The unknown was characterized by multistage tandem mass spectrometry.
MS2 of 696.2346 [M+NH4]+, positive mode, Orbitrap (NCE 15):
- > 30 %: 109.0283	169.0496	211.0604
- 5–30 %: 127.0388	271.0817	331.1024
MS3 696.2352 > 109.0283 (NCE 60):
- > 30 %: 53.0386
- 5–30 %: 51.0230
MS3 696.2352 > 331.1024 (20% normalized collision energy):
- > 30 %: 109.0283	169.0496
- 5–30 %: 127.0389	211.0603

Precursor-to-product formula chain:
C28H42NO19+ -(C22H37NO17)-> C6H5O2+
C28H42NO19+ -(C14H23NO10)-> C14H19O9+
Q: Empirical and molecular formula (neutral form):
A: C28H38O19
Q: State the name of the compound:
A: Sucrose octaacetate
Q: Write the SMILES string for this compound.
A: CC(=O)OCC1OC(OC2(COC(C)=O)OC(COC(C)=O)C(OC(C)=O)C2OC(C)=O)C(OC(C)=O)C(OC(C)=O)C1OC(C)=O
Q: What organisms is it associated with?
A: Planchonella vitiensis
